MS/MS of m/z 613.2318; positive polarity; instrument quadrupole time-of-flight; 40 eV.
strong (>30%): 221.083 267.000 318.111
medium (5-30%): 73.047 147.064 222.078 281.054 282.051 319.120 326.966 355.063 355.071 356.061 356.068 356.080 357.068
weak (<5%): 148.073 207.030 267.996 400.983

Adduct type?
[2M+Na]+
Neutral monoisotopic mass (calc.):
295.1220
What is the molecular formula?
C15H18FNO4
Formula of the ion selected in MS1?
C30H36F2N2NaO8+
double_bond_equivalents:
7
What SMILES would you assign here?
COCc1cc(C(=O)N2CCC(C)(C(=O)O)C2)ccc1F
